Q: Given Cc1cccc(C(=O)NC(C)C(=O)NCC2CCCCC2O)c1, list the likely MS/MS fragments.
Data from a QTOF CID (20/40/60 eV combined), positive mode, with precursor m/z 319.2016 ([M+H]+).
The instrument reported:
pic 91.0548 / 417
pic 95.0863 / 161
pic 112.1129 / 208
pic 119.0499 / 999
pic 130.1234 / 619
pic 162.0920 / 227
pic 190.0870 / 249
pic 301.1924 / 132
pic 319.2020 / 29
